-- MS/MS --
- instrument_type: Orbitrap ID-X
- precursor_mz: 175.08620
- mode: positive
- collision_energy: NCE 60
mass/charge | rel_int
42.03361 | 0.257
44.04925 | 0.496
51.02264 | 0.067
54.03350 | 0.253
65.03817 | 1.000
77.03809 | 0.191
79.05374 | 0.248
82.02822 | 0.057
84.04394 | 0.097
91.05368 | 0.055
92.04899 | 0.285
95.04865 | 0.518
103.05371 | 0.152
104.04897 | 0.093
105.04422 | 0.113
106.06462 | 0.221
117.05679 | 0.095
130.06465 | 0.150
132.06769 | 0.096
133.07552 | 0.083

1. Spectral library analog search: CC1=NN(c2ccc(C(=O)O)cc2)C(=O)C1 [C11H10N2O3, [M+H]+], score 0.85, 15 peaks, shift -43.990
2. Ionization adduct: [M+H]+
3. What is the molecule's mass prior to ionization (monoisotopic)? 174.0793
4. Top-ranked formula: C10H10N2O
5. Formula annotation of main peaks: 92.04899 C6H6N+, 44.04925 C2H6N+, 42.03361 C2H4N+
6. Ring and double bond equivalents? 7
7. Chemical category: Azolines / Pyrazolines
8. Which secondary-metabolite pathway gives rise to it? Alkaloids > Anthranilic acid alkaloids
9. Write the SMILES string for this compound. CC1=NN(c2ccccc2)C(=O)C1
10. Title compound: edaravone
11. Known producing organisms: Homo sapiens
